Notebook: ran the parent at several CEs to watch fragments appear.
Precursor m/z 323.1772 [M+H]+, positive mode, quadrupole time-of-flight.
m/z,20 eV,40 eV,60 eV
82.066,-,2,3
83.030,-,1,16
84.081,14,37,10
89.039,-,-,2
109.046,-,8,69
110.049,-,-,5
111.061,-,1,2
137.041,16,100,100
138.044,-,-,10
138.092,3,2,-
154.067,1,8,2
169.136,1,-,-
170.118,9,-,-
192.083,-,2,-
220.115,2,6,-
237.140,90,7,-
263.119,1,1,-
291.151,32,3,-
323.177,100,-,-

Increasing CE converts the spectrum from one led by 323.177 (C17H24FN2O3+) to one led by 137.041 (C8H6FO+).
FRAGMENTS: 291.151 C16H20FN2O2+, 237.140 C13H18FN2O+, 137.041 C8H6FO+, 109.046 C7H6F+, 84.081 C5H10N+
FORMULA: C17H23FN2O3
SMILES: COCCC(=O)N1CCC(NC(=O)c2cc(C)ccc2F)CC1
